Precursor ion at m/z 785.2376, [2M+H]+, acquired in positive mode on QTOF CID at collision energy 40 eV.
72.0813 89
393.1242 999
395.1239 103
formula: C17H20N4O5S
precursor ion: C34H41N8O10S2+
fragments: 72.0813 C4H10N+
rdbe: 10
smiles: c1c(S(=O)(=O)Nc2ccc(CC)c([N+](=O)[O-])c2)c[nH]c1C(=O)N1CCCC1
